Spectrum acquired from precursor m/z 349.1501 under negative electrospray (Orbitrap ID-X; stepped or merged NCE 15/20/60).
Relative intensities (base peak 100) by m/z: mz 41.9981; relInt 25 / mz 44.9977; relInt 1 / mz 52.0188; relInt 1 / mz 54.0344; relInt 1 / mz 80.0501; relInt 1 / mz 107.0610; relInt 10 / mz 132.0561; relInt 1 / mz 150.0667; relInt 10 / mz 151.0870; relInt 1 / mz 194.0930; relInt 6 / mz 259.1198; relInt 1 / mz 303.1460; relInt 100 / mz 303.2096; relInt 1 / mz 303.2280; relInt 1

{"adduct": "[M+HCOO]-", "precursor_ion": "C16H21N4O5-", "neutral_losses": "CH2O2 (formic acid from the adduct) to 303.1460", "formula": "C15H20N4O3", "smiles": "o1nc(C)c(CNC(=O)c2n[nH]c3c2CC(C)OC3C)c1C"}
